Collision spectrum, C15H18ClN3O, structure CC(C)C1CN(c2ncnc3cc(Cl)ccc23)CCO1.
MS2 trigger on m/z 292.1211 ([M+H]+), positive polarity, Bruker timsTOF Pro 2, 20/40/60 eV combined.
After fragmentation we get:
Big peaks [over 30%]: 179.038 292.122 | Mid-size peaks [5 to 30%]: 144.069 162.011 165.022 192.033 206.049 | Small peaks [up to 5%]: 111.000 117.058 138.011 163.008
Collision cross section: 167.7
